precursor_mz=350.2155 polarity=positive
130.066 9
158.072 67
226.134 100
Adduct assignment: [M+H]+
Which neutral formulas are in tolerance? C18H25F2N5 (+1.2 ppm), C11H28N9O2P (-6.1 ppm), C10H26F3N7O3 (+9.5 ppm); 22 CHNOPSFCl formulas within 10 ppm
Provide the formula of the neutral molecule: C18H25F2N5
For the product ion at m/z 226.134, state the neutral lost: C4H10F2N2
Molecular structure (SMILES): c1(CNC(CCN)C(F)F)cn(C2CCCC2)nc1-c1ccccn1
Instrument: Bruker timsTOF Pro 2
Energy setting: 40 eV
CCS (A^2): 187.8
